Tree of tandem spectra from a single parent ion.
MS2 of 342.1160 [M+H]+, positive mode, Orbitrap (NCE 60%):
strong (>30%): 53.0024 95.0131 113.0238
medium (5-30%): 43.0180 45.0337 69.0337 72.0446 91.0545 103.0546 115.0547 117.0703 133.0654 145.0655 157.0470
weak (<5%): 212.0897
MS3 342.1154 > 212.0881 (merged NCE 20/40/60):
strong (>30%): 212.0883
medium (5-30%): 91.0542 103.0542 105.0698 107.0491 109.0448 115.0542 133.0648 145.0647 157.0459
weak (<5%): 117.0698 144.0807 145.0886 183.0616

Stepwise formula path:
C16H18F2NO5+ -(C5H6O4)-> C11H12F2NO+
Formula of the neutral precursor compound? C16H17F2NO5
Structure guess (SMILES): O=C(O)C1(C(=O)N2CCOC(c3cccc(OC(F)F)c3)C2)CC1
